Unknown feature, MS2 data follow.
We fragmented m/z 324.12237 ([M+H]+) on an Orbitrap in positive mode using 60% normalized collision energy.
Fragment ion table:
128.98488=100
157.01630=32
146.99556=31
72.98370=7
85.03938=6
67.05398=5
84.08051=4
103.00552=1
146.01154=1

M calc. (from [M+H]+): 324.12237 - 1.0073 = 323.1151 Da
Accurate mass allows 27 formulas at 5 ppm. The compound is C14H18ClN5O2 (+0.6 ppm, 8 rings plus double bonds).
Fragment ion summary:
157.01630 C6H6ClN2O+, loss of C8H13N3O
128.98488 C4H2ClN2O+, loss of C10H17N3O
85.03938 C3H5N2O+, loss of C11H14ClN3O
84.08051 C5H10N+, loss of C9H9ClN4O2
67.05398 C5H7+, loss of C9H12ClN5O2
Result: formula C14H18ClN5O2, SMILES CCn1ncc(Cl)c1C(=O)NC1CCCC1Oc1cn[nH]c1
